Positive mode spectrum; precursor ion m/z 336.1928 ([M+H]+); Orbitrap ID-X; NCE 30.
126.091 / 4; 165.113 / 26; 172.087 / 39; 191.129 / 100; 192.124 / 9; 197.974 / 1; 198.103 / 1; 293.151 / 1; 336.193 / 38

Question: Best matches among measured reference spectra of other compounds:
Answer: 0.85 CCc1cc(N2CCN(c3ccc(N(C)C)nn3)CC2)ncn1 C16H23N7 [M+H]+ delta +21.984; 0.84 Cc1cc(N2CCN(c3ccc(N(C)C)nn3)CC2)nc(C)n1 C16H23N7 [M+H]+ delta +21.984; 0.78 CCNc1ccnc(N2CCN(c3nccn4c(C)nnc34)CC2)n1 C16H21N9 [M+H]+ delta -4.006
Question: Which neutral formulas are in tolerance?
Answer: C18H21N7 (-1.0 ppm), C10H25N9O2S (+1.0 ppm), C17H31ClFNS (+1.6 ppm), C15H22FN7O (-4.4 ppm); 12 CHNOPSFCl formulas within 5 ppm
Question: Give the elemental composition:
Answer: C18H21N7
Question: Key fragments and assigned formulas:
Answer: 191.129 C10H15N4+, 172.087 C10H10N3+, 165.113 C8H13N4+
Question: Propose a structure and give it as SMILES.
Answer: CN(C)c1cc(N2CCN(c3ncnc4ccccc34)CC2)ncn1
